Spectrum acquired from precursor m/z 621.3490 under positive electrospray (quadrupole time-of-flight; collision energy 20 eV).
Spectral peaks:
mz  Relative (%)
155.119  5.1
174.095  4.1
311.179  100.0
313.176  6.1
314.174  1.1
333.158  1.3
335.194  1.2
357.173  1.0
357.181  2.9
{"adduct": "[2M+H]+", "neutral_mass": "310.1715", "formula": "C16H26N2O2S", "smiles": "C(=O)(NCC1CC=CCC1)NC1CCOC2(CCSC2)C1", "name": "1-[(cyclohex-3-en-1-yl)methyl]-3-{6-oxa-2-thiaspiro[4.5]decan-9-yl}urea"}
